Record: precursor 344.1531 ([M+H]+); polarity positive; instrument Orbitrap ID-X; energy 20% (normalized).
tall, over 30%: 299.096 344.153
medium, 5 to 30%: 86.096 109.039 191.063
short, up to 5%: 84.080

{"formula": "C17H21N5OS", "smiles": "CN(C)CCCN(C(=O)c1ccn(C)n1)c1nc2ccccc2s1"}
